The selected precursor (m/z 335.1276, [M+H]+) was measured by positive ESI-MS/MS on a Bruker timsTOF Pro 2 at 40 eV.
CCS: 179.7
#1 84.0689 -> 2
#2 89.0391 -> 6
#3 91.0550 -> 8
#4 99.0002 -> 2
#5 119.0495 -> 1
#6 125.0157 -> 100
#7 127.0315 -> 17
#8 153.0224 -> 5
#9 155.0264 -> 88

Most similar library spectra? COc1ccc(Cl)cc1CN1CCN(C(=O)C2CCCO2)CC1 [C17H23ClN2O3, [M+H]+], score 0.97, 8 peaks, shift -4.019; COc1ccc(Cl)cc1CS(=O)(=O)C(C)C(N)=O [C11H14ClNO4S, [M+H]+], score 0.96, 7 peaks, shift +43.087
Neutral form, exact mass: 334.1197
Formula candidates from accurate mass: C16H19ClN4O2 (+2.0 ppm), C11H24F2N2O3S2 (+2.0 ppm), C10H24Cl2N4O4 (+8.6 ppm); 74 CHNOPSFCl formulas within 10 ppm
Predicted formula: C16H19ClN4O2
Elemental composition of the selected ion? C16H20ClN4O2+
Peak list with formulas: 155.0264 C8H8ClO+; 127.0315 C7H8Cl+; 125.0157 C7H6Cl+; 91.0550 C7H7+; 89.0391 C7H5+
Detected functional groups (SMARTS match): amide, methoxy, tertiary amine, benzene ring, piperazine, pyrazole, aryl chloride
Annotation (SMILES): COc1ccc(Cl)cc1CN1CCN(C(=O)c2cc[nH]n2)CC1
